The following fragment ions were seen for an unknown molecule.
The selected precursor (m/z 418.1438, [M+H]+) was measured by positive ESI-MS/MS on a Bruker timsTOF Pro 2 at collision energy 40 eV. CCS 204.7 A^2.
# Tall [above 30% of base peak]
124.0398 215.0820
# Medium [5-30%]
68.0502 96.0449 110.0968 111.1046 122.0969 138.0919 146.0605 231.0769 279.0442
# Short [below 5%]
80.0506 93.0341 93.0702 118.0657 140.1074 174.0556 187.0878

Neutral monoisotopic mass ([M+H]+): 418.1438 - 1.0073 = 417.1365 Da
My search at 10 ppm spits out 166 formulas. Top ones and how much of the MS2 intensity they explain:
C13H23N9O3S2 0.0 ppm, 100%
C19H21FN5O3P -0.2 ppm, 100%
C18H17F2N7O3 +1.0 ppm, 100%
C20H23N3O5S +1.6 ppm, 100%
C20H23N3O5S and C13H23N9O3S2 tie on the fragments. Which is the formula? C20H23N3O5S (+1.6 ppm, RDBE 11).
Fragments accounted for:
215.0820 C12H11N2O2+, loss of C8H13NO3S
138.0919 C8H12NO+, loss of C12H12N2O4S
124.0398 C6H6NO2+, loss of C14H18N2O3S
122.0969 C8H12N+, loss of C12H12N2O5S
111.1046 C7H13N+, loss of C13H11N2O5S
Structural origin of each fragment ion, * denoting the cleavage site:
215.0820 *c1ccc(NC(=O)c2oc(C)nc2C)cc1
138.0919 *N1CC2CC3CC2C1C3O
124.0398 *C(=O)c1oc(C)nc1C
122.0969 *C1C2CC3CN(*)C1C3C2
Answer: C20H23N3O5S, Cc1nc(C)c(C(=O)Nc2ccc(S(=O)(=O)N3CC4CC5CC4C3C5O)cc2)o1
The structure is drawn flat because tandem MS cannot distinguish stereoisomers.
